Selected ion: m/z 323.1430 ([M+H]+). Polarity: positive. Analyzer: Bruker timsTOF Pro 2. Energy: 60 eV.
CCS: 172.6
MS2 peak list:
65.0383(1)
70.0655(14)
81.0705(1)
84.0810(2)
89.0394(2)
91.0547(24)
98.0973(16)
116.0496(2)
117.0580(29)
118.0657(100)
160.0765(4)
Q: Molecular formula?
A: C16H22N2O3S
Q: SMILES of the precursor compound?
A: O=S(=O)(c1ccc2c(c1)N(C(C)=O)CC2)N1CCCCCC1
Q: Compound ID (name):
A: 1-[6-(azepane-1-sulfonyl)-2,3-dihydro-1H-indol-1-yl]ethan-1-one
